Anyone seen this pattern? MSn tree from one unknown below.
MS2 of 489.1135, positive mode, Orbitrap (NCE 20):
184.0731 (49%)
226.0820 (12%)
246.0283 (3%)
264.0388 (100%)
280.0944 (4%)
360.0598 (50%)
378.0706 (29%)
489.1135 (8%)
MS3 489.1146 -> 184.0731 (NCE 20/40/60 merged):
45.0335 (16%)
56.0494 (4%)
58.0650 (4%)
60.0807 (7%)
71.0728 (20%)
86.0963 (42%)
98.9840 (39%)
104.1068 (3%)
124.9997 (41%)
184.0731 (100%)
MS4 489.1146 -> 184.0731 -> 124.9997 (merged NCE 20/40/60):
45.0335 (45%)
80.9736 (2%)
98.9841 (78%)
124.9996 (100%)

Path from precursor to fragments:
C14H27N4O11P2+ -(C9H12N3O7P)-> C5H15NO4P+ -(C3H9N)-> C2H6O4P+
adduct	[M]+
formula	C14H27N4O11P2+
smiles	C[N+](C)(C)CCOP(=O)(O)OP(=O)(O)OCC1OC(n2ccc(N)nc2=O)C(O)C1O
name	CDP-choline
reported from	Homo sapiens, Caenorhabditis elegans
